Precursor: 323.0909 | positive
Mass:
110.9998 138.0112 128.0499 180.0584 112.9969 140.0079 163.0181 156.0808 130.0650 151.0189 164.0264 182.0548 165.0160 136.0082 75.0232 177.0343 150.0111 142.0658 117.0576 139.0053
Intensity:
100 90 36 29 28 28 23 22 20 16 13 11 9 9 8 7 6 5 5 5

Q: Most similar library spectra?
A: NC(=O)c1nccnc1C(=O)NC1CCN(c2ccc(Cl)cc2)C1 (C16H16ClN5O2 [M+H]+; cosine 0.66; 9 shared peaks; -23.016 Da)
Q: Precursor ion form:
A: [M+H]+
Q: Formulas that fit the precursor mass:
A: C14H15ClN4O3 (+1.1 ppm), C15H10F4N4 (-1.7 ppm), C9H17F3N2O5S (+8.1 ppm); 84 CHNOPSFCl formulas within 10 ppm
Q: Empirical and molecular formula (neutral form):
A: C14H15ClN4O3
Q: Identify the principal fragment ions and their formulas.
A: 110.9998 C6H4Cl+, 75.0232 C6H3+
Q: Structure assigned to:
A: 2-{[1-(3-chlorophenyl)-5-propyl-1H-1,2,3-triazol-4-yl]formamido}acetic acid
Q: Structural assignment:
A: CCCc1c(C(=O)NCC(=O)O)nnn1-c1cccc(Cl)c1
Q: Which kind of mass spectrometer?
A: Bruker timsTOF Pro 2
Q: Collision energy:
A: 60 eV
Q: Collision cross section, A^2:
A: 174.2
